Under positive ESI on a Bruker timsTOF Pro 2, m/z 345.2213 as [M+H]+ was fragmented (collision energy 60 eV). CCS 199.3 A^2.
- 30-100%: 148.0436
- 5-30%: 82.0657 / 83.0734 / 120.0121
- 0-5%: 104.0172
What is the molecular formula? C17H32N2O3S. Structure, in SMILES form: CC(C)(C)C1CCCC(NC(=O)CN2CCS(=O)(=O)CC2)CC1.
